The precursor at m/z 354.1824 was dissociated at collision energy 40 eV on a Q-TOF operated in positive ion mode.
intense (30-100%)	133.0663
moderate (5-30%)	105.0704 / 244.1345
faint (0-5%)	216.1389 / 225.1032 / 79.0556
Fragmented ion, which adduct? [M+H]+
Formula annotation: C20H23N3O3
Resolved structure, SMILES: c1(C)cc(C)cc(C(=O)N2CCCCC2C(=O)Nc2ncccc2O)c1
